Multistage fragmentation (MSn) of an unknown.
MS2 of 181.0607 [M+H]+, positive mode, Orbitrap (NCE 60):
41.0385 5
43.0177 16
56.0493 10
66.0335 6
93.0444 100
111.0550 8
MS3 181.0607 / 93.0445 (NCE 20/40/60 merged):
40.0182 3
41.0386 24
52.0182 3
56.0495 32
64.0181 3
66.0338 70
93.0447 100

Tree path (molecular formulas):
C8H9N2O3+, minus C3H4O3 gives C5H5N2+
formula: C8H8N2O3
smiles: CC(=O)Nc1cccc(C(=O)O)n1
name: 6-Acetamidopicolinic acid
